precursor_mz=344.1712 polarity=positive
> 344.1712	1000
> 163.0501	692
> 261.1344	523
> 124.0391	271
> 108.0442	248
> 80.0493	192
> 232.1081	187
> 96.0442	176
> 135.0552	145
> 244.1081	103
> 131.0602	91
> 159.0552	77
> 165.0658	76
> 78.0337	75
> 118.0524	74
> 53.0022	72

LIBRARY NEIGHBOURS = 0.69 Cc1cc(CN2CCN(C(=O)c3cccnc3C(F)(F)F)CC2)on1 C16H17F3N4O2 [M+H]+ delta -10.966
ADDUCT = [M+H]+
FORMULA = C17H21N5O3
GROUPS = amide; tertiary amine; pyridine; piperazine
SMILES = CNC(=O)c1ccc(C(=O)N2CCN(Cc3cc(C)no3)CC2)cn1
INSTRUMENT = Orbitrap ID-X, MSn scans merged into one pseudo-MS2
COLLISION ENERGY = stepped or merged NCE 15/20/30/40/60
